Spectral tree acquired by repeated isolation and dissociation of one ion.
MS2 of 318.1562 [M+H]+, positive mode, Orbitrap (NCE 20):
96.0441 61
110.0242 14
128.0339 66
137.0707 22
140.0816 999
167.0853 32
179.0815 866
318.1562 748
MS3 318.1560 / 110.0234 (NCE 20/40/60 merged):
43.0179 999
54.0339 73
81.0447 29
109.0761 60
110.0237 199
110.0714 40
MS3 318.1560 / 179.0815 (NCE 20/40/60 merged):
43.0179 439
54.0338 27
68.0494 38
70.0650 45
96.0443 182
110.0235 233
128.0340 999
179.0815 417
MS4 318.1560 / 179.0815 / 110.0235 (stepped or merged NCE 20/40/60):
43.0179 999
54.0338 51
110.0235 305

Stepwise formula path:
C15H20N5O3+, minus C10H16N4O gives C5H4NO2+
C15H20N5O3+, minus C6H9N3O gives C9H11N2O2+, minus C4H7N gives C5H4NO2+
Molecular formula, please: C15H19N5O3. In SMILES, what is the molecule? Cc1cc(C(=O)N2CCC(Oc3cncc(N(C)C)n3)C2)no1.
